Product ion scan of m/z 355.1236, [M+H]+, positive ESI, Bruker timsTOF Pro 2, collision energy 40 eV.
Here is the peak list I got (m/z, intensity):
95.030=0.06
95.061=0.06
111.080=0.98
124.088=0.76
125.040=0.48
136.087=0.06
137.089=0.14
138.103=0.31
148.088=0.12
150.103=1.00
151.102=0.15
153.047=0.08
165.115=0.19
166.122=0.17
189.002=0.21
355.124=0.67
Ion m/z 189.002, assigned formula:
C7H6FO3S+
Q: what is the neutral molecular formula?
C15H19FN4O3S
Compute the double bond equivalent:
8
Give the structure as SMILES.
n1c(CC)nn2c1CCC(NS(=O)(=O)c1ccc(F)c(OC)c1)C2
Give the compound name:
N-{2-ethyl-5H,6H,7H,8H-[1,2,4]triazolo[1,5-a]pyridin-6-yl}-4-fluoro-3-methoxybenzene-1-sulfonamide
